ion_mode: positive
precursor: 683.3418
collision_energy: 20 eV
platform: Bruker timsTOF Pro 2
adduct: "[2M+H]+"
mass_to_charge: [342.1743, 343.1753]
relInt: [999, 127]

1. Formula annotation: C15H21F2N5O2
